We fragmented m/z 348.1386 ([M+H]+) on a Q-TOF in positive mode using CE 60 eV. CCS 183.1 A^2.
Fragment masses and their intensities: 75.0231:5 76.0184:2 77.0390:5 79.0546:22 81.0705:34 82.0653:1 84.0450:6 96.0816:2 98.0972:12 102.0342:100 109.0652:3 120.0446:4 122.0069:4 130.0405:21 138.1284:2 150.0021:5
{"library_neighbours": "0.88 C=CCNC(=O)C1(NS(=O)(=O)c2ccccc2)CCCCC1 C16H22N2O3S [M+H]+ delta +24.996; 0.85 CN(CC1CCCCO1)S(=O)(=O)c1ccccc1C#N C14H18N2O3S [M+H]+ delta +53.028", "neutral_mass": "347.1304", "candidate_formulas": "C17H21N3O3S (+2.8 ppm), C14H20ClF2N5O (-3.2 ppm), C9H17F4N7O3 (-4.5 ppm); 72 CHNOPSFCl formulas within 10 ppm", "formula": "C17H21N3O3S", "smiles": "C=CCNC(=O)C1(NS(=O)(=O)c2ccc(C#N)cc2)CCCCC1"}
